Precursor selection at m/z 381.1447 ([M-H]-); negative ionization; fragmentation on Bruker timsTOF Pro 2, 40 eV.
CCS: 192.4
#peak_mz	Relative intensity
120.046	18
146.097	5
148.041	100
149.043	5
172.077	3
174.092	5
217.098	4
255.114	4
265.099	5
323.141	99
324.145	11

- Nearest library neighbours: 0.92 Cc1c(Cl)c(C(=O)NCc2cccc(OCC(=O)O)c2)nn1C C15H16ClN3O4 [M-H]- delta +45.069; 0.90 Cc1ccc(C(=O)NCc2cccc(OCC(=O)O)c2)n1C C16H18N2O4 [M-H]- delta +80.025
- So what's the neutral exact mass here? 382.1529
- Candidate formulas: C21H22N2O5 (-2.3 ppm), C15H27ClN2O7 (+3.4 ppm), C21H28ClFOS (-3.6 ppm); 108 CHNOPSFCl formulas within 10 ppm
- Composition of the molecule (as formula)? C21H22N2O5
- Annotate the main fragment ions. 323.141 C19H19N2O3-; 148.041 C8H6NO2-; 120.046 C7H6NO-
- Which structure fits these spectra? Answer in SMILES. Cc1ccc(N2CCCC2=O)c(C(=O)NCc2cccc(OCC(=O)O)c2)c1
